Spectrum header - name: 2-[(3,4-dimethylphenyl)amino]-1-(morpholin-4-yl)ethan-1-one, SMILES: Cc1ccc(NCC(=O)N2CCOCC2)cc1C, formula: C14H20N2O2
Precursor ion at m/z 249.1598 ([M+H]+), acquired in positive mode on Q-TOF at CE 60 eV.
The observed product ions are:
77.039 100 C6H5+
79.055 76
91.055 87 C7H7+
103.055 50 C8H7+
105.071 90 C8H9+
106.066 33 C7H8N+
106.078 33 C8H10+
134.097 75 C9H12N+
CCS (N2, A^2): 163.2
